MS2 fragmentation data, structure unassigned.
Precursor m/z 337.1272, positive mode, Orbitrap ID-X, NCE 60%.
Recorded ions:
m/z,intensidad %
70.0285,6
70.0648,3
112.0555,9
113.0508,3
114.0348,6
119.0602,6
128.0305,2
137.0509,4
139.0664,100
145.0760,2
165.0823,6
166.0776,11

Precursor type [M+H]+; M(neutral) = 337.1272 - 1.0073 = 336.1199 Da.
35 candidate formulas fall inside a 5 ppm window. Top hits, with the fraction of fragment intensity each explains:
C16H15F3N4O +0.4 ppm, 100%
C10H17FN6O6 +1.7 ppm, 99%
C13H16F4N4O2 -3.0 ppm, 100%
C12H22FN4O2PS +4.2 ppm, 100%
C14H20F3N2O2P -4.5 ppm, 100%
Fragment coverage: C16H15F3N4O equals C13H16F4N4O2. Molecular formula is C16H15F3N4O (+0.4 ppm, RDBE 10).
Which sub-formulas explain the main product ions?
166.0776 C8H9FN3+, loss of C8H7F2NO
165.0823 C9H10FN2+, loss of C7H6F2N2O
139.0664 C7H8FN2+, loss of C9H8F2N2O
137.0509 C7H6FN2+, loss of C9H10F2N2O
119.0602 C7H7N2+, loss of C9H9F3N2O
113.0508 C5H6FN2+, loss of C11H10F2N2O
112.0555 C6H7FN+, loss of C10H9F2N3O
70.0285 C3H4NO+, loss of C13H12F3N3
All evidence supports C16H15F3N4O with the connectivity c1cnc(N2CCN(C(=O)Nc3cc(F)cc(F)c3)CC2)c(F)c1.
